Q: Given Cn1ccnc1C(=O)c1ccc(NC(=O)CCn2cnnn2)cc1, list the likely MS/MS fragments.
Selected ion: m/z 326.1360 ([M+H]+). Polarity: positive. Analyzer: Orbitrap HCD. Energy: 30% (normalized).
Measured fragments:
strong (>30%): 120.0439 127.0496 202.0970
medium (5-30%): 83.0599 100.1115 216.0765 228.0764 253.0462
